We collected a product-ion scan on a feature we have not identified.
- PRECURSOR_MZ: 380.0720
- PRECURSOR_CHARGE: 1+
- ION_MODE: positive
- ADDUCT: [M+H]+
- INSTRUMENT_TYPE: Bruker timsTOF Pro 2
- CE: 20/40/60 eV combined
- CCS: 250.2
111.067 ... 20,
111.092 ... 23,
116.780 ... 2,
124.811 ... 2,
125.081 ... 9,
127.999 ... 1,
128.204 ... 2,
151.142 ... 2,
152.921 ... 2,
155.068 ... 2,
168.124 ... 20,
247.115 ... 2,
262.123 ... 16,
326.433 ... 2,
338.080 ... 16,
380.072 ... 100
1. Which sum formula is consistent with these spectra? C15H18BrN5O2
2. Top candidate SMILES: Cn1cnnc1N1CCN(C(C(=O)O)c2ccccc2Br)CC1
